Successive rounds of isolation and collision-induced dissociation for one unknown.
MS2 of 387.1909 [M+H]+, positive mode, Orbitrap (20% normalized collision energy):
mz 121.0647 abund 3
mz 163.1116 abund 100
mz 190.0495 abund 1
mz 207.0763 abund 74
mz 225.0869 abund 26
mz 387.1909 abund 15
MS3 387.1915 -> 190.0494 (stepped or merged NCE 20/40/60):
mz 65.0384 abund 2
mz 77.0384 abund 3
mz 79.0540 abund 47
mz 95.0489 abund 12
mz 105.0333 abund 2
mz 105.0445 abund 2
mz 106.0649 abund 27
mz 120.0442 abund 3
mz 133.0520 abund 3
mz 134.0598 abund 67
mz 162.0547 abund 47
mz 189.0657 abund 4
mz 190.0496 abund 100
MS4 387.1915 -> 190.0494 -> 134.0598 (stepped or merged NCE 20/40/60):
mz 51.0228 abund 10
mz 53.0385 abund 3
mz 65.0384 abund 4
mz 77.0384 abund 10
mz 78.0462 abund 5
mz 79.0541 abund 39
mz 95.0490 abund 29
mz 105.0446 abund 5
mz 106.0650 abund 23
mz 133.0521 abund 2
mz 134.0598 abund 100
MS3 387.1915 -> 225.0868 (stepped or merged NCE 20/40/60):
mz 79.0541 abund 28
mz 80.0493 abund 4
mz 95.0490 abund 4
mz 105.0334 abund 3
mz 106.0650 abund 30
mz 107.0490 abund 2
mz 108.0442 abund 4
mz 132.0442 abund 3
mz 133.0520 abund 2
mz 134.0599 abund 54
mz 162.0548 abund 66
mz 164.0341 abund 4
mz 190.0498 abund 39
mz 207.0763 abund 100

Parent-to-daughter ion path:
C21H27N2O5+ -(C11H19NO2)-> C10H8NO3+ -(C2O2)-> C8H8NO+
C21H27N2O5+ -(C11H14O)-> C10H13N2O4+
Chemical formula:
C21H26N2O5
Please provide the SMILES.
COc1ccc(CC(C)(C)NCC(O)c2cc(O)cc3c2OCC(=O)N3)cc1
Proposed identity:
Olodaterol
